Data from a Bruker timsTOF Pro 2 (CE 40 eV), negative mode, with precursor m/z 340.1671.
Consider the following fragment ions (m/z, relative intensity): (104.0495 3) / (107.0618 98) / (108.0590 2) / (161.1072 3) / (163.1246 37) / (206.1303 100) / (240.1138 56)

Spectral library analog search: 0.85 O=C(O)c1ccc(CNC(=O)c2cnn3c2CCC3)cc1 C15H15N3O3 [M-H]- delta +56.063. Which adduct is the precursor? [M-H]-. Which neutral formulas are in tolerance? C19H23N3O3 (+1.3 ppm), C15H27F3NO2P (+3.6 ppm), C14H32ClN3S2 (+5.2 ppm), C16H27N3O3S (-8.6 ppm); 42 CHNOPSFCl formulas within 10 ppm. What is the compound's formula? C19H23N3O3. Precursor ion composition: C19H22N3O3-. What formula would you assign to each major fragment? 240.1138 C14H14N3O-; 206.1303 C11H16N3O-; 163.1246 C10H15N2-; 107.0618 C6H7N2-; 104.0495 C7H6N-. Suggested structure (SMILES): CC(C)Cn1ncc(C(=O)NCc2ccc(C(=O)O)cc2)c1C1CC1. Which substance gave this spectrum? 4-({[5-cyclopropyl-1-(2-methylpropyl)-1H-pyrazol-4-yl]formamido}methyl)benzoic acid.
